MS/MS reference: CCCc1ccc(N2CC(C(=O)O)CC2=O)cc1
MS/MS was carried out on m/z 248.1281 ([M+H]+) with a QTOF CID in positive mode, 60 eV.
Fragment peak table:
- Strong (>30%): 77.039 [C6H5+] 90.047 [C7H6+] 91.055 [C7H7+] 106.066 [C7H8N+] 118.066 [C8H8N+] 119.074 [C8H9N+]
- Medium (5-30%): 89.039 [C7H5+] 148.112 [C10H14N+]
CCS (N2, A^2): 159.5
